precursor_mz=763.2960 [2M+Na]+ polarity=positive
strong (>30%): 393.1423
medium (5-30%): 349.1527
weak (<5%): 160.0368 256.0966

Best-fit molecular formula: C20H22N2O5
Elemental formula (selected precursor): C40H44N4NaO10+
Product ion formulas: 393.1423 C20H22N2NaO5+, 349.1527 C19H22N2NaO3+
Substructure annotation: carboxylic acid, amide, methoxy, benzene ring, pyridine
SMILES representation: COc1cc2c(cc1OC)C(CC(=O)O)N(C(=O)c1cccc(C)n1)CC2
MS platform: Bruker timsTOF Pro 2
Energy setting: 40 eV
Collision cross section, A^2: 284.5
